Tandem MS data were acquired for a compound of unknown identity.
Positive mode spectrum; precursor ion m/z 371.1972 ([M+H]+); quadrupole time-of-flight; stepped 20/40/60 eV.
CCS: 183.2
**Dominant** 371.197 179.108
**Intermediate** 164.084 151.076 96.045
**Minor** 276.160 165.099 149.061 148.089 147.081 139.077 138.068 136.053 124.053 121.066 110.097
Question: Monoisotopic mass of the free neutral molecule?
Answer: 370.1893
Question: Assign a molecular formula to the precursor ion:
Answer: C21H27N2O4+
Question: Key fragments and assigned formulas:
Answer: 179.108 C11H15O2+, 164.084 C10H12O2+, 139.077 C8H11O2+, 124.053 C7H8O2+, 96.045 C5H6NO+
Question: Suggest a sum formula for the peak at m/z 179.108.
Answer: C11H15O2+
Question: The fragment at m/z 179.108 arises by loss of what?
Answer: C10H12N2O2
Question: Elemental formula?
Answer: C21H26N2O4
Question: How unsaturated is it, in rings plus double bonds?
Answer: 10
Question: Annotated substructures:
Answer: amide, methoxy, benzene ring, pyridine, pyrrolidine
Question: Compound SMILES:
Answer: c1(OC2CCN(C(=O)C(C)(C)c3ccc(OC)c(OC)c3)C2)cccnc1
Question: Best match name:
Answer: 2-(3,4-dimethoxyphenyl)-2-methyl-1-[3-(pyridin-3-yloxy)pyrrolidin-1-yl]propan-1-one
